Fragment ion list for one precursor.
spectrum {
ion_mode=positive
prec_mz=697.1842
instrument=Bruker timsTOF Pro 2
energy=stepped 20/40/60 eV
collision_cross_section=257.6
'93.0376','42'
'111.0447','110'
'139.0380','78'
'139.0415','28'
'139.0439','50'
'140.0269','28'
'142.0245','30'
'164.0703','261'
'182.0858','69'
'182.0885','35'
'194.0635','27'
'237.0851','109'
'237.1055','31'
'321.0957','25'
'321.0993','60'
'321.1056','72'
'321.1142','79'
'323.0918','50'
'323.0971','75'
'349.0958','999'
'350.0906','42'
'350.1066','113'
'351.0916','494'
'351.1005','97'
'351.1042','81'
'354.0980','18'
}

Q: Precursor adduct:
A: [2M+H]+
Q: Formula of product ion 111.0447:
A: C6H7O2+
Q: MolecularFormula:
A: C17H17ClN2O4
Q: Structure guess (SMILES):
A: O=C1NCCN(C(=O)C23CC(C(=O)O)(C2)C3)C1c1ccccc1Cl
